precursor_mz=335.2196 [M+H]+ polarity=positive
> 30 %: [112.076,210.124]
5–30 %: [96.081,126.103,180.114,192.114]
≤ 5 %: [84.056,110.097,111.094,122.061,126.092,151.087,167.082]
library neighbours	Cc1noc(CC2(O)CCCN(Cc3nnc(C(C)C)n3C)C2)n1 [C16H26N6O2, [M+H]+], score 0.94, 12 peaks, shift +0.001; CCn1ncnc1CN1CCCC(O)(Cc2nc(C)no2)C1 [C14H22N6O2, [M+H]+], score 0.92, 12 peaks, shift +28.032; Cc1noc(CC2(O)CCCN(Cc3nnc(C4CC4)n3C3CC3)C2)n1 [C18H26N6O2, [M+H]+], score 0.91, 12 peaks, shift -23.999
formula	C16H26N6O2
groups	alcohol; tertiary amine; piperidine
smiles	CCCn1c(C)nnc1CN1CCCC(O)(Cc2nc(C)no2)C1
instrument	Bruker timsTOF Pro 2
collision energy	40 eV
ccs	181.0
